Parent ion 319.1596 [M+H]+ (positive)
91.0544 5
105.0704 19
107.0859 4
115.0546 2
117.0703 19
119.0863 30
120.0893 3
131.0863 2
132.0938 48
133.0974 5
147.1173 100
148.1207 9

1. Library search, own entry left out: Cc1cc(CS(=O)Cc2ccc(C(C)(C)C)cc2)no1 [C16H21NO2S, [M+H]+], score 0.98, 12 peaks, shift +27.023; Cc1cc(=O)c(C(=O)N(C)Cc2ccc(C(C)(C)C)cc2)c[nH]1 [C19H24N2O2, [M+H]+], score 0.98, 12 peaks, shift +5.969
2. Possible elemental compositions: C10H21F3N4O4 (+2.6 ppm), C16H22N4OS (+2.8 ppm), C15H24ClFN2O2 (+4.1 ppm), C18H20F2N2O (-6.4 ppm); 33 CHNOPSFCl formulas within 10 ppm
3. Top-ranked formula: C16H22N4OS
4. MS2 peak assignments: 147.1173 C11H15+; 132.0938 C10H12+; 119.0863 C9H11+
5. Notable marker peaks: 91.0544 = benzyl/tropylium
6. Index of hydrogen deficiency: 8
7. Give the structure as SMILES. Cc1nnc(SCc2ccc(C(C)(C)C)cc2)n1CC(N)=O
8. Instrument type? Bruker timsTOF Pro 2
9. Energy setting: 40 eV
10. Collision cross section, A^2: 176.3
